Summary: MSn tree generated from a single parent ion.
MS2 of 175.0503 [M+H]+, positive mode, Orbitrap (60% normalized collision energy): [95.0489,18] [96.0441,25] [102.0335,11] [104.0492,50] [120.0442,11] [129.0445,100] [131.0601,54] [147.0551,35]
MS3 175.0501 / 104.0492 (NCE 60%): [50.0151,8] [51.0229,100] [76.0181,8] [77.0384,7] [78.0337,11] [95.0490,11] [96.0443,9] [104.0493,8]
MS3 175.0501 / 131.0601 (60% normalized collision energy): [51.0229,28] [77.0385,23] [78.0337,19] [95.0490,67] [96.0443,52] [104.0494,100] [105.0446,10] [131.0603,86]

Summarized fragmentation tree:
C9H7N2O2+, minus CO2 gives C8H7N2+
Question: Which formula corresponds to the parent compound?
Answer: C9H6N2O2
Question: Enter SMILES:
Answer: O=C(O)c1cnc2cccnc2c1
Question: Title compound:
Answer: 1,5-Naphthyridine-3-carboxylic acid
